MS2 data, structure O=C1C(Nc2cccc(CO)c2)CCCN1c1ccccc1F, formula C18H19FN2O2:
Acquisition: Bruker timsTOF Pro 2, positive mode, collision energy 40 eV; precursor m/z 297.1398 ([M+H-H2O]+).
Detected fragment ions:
77.038 5 C6H5+
91.055 14 C7H7+
105.070 5
106.065 9 C7H8N+
107.074 4
115.055 17 C9H7+
116.063 7
117.058 31 C8H7N+
122.041 18 C7H5FN+
124.056 28 C7H7FN+
130.066 25 C9H8N+
131.085 4 C10H11+
132.082 17
143.073 67 C10H9N+
144.081 71 C10H10N+
157.090 9
158.096 37 C11H12N+
159.106 5
162.072 69 C10H9FN+
164.088 100 C10H11FN+
CCS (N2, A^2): 163.6
